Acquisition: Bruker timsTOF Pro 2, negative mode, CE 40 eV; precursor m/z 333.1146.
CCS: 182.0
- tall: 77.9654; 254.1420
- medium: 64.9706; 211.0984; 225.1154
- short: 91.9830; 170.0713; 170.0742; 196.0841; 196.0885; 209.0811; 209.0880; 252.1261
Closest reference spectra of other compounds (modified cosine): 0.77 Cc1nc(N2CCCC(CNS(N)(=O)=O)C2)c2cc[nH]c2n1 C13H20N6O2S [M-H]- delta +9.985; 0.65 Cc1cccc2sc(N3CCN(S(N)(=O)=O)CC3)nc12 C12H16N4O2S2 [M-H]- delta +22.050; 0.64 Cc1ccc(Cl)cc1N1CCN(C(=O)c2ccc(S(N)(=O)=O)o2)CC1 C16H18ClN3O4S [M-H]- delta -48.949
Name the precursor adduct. [M-H]-
Candidate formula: C14H18N6O2S
Formula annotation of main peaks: 254.1420 C14H16N5-; 225.1154 C13H13N4-; 196.0885 C12H10N3-; 77.9654 NO2S-; 64.9706 HO2S-
SMILES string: NS(=O)(=O)NCCNc1nc(-c2cccnc2)nc2c1CCC2
Name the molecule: N-(2-{[2-(pyridin-3-yl)-5H,6H,7H-cyclopenta[d]pyrimidin-4-yl]amino}ethyl)aminosulfonamide
